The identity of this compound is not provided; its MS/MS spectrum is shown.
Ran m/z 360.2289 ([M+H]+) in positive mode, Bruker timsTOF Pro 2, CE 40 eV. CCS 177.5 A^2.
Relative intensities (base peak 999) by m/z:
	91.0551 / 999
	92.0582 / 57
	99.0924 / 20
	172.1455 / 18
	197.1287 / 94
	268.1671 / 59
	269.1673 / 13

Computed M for [M+H]+: 360.2289 - 1.0073 = 359.2216
Within 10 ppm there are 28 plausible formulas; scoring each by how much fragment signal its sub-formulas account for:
C13H29N9OS +0.1 ppm, 100%
C17H30FN3O4 -1.1 ppm, 100%
C20H29N3O3 +2.0 ppm, 100%
C15H30ClN7O +4.4 ppm, 100%
Result: C20H29N3O3 (+2.0 ppm, RDBE 8). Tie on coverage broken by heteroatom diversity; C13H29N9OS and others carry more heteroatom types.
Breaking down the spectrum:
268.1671 C13H22N3O3+, loss of toluene (C7H8)
197.1287 C10H17N2O2+, loss of C10H13NO
91.0551 C7H7+, loss of C13H23N3O3; benzyl/tropylium
All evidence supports C20H29N3O3 with the connectivity CN(C)CC(=O)N1CCN(C(=O)C2CC(OCc3ccccc3)C2)CC1.
